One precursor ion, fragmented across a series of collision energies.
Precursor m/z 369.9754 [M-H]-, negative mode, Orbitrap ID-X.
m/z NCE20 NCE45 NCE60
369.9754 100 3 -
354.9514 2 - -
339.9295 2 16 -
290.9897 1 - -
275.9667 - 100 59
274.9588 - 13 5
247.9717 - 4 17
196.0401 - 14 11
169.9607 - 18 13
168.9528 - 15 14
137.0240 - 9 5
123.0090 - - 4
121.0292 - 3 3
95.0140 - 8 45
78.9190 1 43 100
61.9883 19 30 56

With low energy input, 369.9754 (C14H13BrNO4S-) is the prominent product ion; with high energy input, 78.9190 (Br-) is.
- Assign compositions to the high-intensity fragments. 339.9295 C12H7BrNO4S-, 169.9607 C6H5BrN-, 168.9528 C6H4BrN-, 78.9190 Br-
- Anyone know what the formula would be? C14H14BrNO4S
- Proposed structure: COc1ccc(OC)c(S(=O)(=O)Nc2ccc(Br)cc2)c1
- Proper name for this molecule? N-(4-bromophenyl)-2,5-dimethoxybenzenesulfonamide
